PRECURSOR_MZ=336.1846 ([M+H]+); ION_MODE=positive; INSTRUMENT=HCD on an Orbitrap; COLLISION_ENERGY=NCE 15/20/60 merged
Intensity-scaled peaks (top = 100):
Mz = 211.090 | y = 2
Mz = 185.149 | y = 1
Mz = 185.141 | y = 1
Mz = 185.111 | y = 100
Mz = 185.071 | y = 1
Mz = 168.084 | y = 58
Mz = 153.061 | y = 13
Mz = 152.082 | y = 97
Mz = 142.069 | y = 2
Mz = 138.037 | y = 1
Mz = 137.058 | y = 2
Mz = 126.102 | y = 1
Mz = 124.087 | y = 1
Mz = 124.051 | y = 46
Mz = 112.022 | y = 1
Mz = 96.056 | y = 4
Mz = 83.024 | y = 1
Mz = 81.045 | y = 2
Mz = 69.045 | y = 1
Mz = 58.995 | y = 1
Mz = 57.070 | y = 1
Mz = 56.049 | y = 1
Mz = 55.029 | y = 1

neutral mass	335.1780
precursor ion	C16H26N5OS+
fragments	185.111 C9H17N2S+, 168.084 C9H14NS+, 152.082 C7H10N3O+
formula	C16H25N5OS
rdbe	7
groups	urea; pyrazole; thiazole
smiles	CCc1cc(NC(=O)NC(C)c2nc(C(C)(C)C)cs2)n(C)n1
name	1-[1-(4-tert-butyl-1,3-thiazol-2-yl)ethyl]-3-(3-ethyl-1-methyl-1H-pyrazol-5-yl)urea
